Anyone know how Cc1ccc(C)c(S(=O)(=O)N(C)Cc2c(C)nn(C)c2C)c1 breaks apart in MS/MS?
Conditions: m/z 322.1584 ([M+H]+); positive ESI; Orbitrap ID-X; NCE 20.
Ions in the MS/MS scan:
m/z (Th)	height	assignment
105.070	4	C8H9+
119.085	5
123.080	3
123.091	8	C7H11N2+
124.099	3	C7H12N2+
169.031	27	C8H9O2S+
212.074	86	C10H14NO2S+
322.158	100	C16H24N3O2S+
